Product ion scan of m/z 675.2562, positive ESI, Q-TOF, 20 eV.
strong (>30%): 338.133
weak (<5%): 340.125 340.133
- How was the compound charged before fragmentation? [2M+H]+
- what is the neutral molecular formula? C19H19N3OS
